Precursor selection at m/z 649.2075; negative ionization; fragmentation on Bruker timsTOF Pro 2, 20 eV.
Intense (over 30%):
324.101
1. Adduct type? [2M-H]-
2. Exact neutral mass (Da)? 325.1081
3. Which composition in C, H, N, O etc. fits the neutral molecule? C16H20ClNO4
4. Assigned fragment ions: 324.101 C16H19ClNO4-
